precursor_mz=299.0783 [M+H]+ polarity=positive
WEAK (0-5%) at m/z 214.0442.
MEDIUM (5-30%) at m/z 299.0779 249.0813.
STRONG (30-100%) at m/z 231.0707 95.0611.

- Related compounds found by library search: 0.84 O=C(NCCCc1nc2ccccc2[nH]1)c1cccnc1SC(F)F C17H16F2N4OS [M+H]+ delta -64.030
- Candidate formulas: C7H7F5N8 (-1.2 ppm), C12H12F2N4OS (+3.5 ppm), C9H19ClN4OS2 (+7.2 ppm), C11H20ClO5P (-8.9 ppm), C7H15FN6O2S2 (+9.5 ppm); 50 CHNOPSFCl formulas within 10 ppm
- What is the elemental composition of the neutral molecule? C12H12F2N4OS
- Assign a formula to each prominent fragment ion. 249.0813 C11H13N4OS+
- Elucidated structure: O=C(NCCc1ncc[nH]1)c1cccnc1SC(F)F
- Instrument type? Bruker timsTOF Pro 2
- CE: 20 eV
